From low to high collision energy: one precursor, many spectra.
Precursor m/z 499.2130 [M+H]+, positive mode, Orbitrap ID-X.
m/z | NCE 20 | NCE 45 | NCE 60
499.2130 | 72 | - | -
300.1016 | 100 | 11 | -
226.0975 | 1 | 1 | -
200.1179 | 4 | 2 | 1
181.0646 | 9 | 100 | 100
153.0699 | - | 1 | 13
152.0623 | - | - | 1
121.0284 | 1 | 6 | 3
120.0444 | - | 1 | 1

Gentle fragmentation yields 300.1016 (C20H14NO2+) as the main ion, while stronger fragmentation makes 181.0646 (C13H9O+) the main ion.
Q: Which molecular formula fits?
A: C32H26N4O2
Q: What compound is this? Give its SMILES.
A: c1(C(=O)N2CCc3[nH]c(C)nc3-c3ccccc32)ccc(NC(=O)c2ccccc2-c2ccccc2)cc1
Q: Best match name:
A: Conivaptan
